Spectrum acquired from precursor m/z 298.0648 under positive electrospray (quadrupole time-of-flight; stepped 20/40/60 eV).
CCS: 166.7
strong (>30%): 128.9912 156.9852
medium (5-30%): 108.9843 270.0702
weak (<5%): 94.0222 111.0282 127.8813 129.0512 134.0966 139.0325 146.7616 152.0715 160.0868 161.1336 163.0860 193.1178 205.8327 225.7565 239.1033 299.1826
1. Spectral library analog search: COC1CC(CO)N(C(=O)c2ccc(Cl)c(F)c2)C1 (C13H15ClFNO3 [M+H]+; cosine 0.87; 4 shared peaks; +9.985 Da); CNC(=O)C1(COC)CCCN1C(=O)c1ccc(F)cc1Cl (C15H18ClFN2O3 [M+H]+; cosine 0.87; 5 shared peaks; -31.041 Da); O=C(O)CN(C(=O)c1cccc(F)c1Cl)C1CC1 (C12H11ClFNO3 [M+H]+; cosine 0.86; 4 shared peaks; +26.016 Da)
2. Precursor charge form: [M+H-NH3]+
3. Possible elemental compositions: C9H13F3N4O5 (+0.9 ppm), C14H16ClFN2O3 (+2.3 ppm), C14H19ClN2O2S (-4.8 ppm); 64 CHNOPSFCl formulas within 10 ppm
4. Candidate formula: C14H16ClFN2O3
5. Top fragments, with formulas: 270.0702 C13H14ClFNO2+, 156.9852 C7H3ClFO+, 128.9912 C6H3ClF+
6. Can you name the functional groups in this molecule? amide; methoxy; benzene ring; pyrrolidine; aryl fluoride; aryl chloride
7. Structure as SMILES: COCC1(C(N)=O)CCCN1C(=O)c1ccc(Cl)c(F)c1
8. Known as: 1-(4-chloro-3-fluorobenzoyl)-2-(methoxymethyl)pyrrolidine-2-carboxamide
